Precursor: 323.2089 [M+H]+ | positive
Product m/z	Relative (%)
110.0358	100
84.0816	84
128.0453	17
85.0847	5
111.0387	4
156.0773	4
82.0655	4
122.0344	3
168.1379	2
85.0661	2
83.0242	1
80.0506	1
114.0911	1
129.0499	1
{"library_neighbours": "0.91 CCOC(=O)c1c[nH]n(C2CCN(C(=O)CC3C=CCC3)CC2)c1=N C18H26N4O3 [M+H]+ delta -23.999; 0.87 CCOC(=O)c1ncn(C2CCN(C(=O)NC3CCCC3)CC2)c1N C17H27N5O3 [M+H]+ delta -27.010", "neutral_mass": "322.2005", "formula": "C16H26N4O3", "precursor_ion": "C16H27N4O3+", "fragments": "156.0773 C6H10N3O2+; 128.0453 C4H6N3O2+; 110.0358 C4H4N3O+; 84.0816 C5H10N+; 82.0655 C5H8N+", "diagnostic_ions": "84.0816 = tetrahydropyridinium (piperidine type)", "smiles": "CCCCC(=O)N1CCC(n2[nH]cc(C(=O)OCC)c2=N)CC1", "instrument": "Bruker timsTOF Pro 2", "collision_energy": "60 eV", "ccs": "177.7"}
